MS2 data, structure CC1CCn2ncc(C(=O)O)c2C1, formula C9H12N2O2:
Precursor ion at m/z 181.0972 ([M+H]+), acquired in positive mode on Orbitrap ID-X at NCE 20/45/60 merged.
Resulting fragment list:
big peaks [>30%]:
181.097
mid-size peaks [5-30%]:
81.045 / 121.040 / 69.044 / 135.092 / 125.034 / 95.060 / 80.049
